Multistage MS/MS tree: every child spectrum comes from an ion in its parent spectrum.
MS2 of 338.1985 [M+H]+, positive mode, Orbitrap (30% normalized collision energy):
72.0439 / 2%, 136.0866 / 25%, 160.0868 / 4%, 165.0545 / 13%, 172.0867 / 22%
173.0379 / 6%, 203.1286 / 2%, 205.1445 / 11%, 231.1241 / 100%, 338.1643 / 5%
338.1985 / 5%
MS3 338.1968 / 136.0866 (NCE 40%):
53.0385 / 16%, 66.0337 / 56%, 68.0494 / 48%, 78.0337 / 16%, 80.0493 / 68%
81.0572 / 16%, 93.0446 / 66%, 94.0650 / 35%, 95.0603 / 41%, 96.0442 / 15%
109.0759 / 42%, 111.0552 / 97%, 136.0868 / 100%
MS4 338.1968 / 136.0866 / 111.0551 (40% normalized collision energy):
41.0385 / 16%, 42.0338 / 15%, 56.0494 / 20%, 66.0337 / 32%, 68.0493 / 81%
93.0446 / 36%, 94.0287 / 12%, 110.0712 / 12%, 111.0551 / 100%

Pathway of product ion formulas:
C19H24N5O+, minus C12H14N2O gives C7H10N3+
Q: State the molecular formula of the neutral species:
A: C19H23N5O
Q: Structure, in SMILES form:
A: Cc1ccnc(N2CC3CN(C(=O)Nc4ccccc4C)CC3C2)n1
